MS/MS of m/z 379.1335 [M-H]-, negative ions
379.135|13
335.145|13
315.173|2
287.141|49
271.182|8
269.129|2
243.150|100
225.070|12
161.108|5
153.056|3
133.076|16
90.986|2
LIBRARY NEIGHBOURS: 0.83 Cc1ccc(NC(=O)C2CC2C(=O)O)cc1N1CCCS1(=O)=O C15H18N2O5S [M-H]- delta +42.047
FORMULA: C18H24N2O5S
FRAGMENTS: 335.145 C17H23N2O3S-, 287.141 C16H19N2O3-, 271.182 C17H23N2O-, 243.150 C15H19N2O-, 225.070 C10H13N2O2S-, 161.108 C10H13N2-, 133.076 C8H9N2-
GROUPS: carboxylic acid, amide, aniline nitrogen, sulfonamide, benzene ring
SMILES: Cc1ccc(NC(=O)C2CCCC(C(=O)O)C2)cc1N1CCCS1(=O)=O
NAME: 3-{[3-(1,1-dioxo-1lambda6,2-thiazolidin-2-yl)-4-methylphenyl]carbamoyl}cyclohexane-1-carboxylic acid
INSTRUMENT: Bruker timsTOF Pro 2
COLLISION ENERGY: 40 eV
CCS: 186.6
